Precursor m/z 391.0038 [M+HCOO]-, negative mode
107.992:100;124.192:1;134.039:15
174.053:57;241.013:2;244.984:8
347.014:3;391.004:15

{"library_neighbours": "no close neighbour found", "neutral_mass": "346.0058", "formula": "C13H9F3N2O2S2", "groups": "aniline nitrogen; nitrile; sulfonamide; benzene ring; thiophene; aryl fluoride", "smiles": "c1cc(N(CC(F)F)S(=O)(=O)c2ccc(C#N)s2)ccc1F", "instrument": "Bruker timsTOF Pro 2", "collision_energy": "20 eV", "ccs": "183.4"}
